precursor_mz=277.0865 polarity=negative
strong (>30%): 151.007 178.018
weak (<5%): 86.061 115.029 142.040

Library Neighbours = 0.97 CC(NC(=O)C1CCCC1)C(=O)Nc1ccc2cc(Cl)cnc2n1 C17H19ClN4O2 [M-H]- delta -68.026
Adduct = [M-H]-
Formula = C13H15ClN4O
Fragments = 178.018 C8H5ClN3-; 86.061 C4H8NO-
Name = 3-[(6-chloroquinoxalin-2-yl)amino]-N,N-dimethylpropanamide
Smiles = CN(C)C(=O)CCNc1cnc2cc(Cl)ccc2n1
Instrument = Bruker timsTOF Pro 2
Collision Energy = 40 eV
Ccs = 163.0
